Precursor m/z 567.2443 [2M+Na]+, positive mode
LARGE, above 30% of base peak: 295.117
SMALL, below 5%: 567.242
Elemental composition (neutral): C14H16N4O2. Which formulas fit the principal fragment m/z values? 295.117 C14H16N4NaO2+. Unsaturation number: 9. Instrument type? Bruker timsTOF Pro 2. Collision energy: 20 eV. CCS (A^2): 245.2.
